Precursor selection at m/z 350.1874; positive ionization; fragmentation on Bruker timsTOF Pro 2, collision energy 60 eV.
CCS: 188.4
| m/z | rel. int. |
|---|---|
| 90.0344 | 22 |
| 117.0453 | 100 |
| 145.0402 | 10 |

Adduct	[M+H]+
Neutral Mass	349.1790
Candidate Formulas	C18H24FN3O3 (-0.1 ppm), C13H27F4N3OS (-2.8 ppm), C21H23N3O2 (+3.1 ppm), C10H23N9O5 (-6.0 ppm); 38 CHNOPSFCl formulas within 10 ppm
Formula	C21H23N3O2
Precursor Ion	C21H24N3O2+
Smiles	O=C(c1cc2cccn2cn1)N1CCC(Cc2ccccc2CO)CC1
